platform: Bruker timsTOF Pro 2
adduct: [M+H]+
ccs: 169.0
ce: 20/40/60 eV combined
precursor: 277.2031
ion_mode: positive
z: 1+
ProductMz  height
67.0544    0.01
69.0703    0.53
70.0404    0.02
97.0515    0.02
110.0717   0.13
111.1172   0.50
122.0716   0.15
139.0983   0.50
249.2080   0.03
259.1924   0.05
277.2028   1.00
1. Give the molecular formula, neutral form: C15H24N4O
2. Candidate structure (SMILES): CC(C)CC1(C(=O)NCc2nncn2C2CC2)CCC1
